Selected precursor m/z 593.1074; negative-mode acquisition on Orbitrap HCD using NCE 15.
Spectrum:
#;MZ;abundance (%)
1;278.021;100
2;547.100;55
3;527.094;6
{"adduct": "[M+HCOO]-", "formula": "C23H16F8N4O3", "smiles": "CNC(=O)c1cc(Oc2ccc(NC(=O)Nc3cc(C(F)(C(F)(F)F)C(F)(F)F)ccc3F)cc2)ccn1", "name": "APS6-45"}
